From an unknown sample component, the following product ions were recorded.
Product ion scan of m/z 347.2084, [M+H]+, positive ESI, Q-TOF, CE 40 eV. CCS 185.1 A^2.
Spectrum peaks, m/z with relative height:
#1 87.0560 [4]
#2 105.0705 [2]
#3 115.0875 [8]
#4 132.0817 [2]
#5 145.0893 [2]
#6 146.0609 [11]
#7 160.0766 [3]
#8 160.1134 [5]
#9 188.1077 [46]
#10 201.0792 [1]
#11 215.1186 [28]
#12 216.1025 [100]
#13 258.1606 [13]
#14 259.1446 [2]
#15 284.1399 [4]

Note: [M+H]+ assumed; M = 347.2084 - 1.0073 = 346.2011 Da.
28 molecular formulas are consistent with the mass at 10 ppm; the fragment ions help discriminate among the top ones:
C18H26N4O3 +1.8 ppm, 98%
C16H23FN8 -5.3 ppm, 93%
C18H26F4N2 -6.0 ppm, 93%
C11H23FN10O2 +6.3 ppm, 93%
C14H22N10O +9.6 ppm, 98%
Coverage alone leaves C18H26N4O3 and C14H22N10O tied. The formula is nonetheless C18H26N4O3 (+1.8 ppm, RDBE 8).
Can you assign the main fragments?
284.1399 C16H18N3O2+, loss of C2H9NO
258.1606 C15H20N3O+, loss of C3H7NO2
216.1025 C13H14NO2+, loss of C5H13N3O
215.1186 C13H15N2O+, loss of C5H12N2O2
188.1077 C12H14NO+, loss of C6H13N3O2
160.1134 C11H14N+, loss of C7H13N3O3
146.0609 C9H8NO+, loss of C9H19N3O2
115.0875 C5H11N2O+, loss of C13H16N2O2
87.0560 C3H7N2O+, loss of C15H20N2O2
Structural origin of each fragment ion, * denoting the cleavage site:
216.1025 *C(=O)C1CCN(c2cc(C)cc(C)c2)C1=O
188.1077 *C1CCN(c2cc(C)cc(C)c2)C1=O
146.0609 *C(=O)N(*)c1cc(C)cc(C)c1
115.0875 *CCNC(=O)N(C)C
Compound: N-{2-[(dimethylcarbamoyl)amino]ethyl}-1-(3,5-dimethylphenyl)-2-oxopyrrolidine-3-carboxamide. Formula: C18H26N4O3. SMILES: Cc1cc(C)cc(N2CCC(C(=O)NCCNC(=O)N(C)C)C2=O)c1.
Alternative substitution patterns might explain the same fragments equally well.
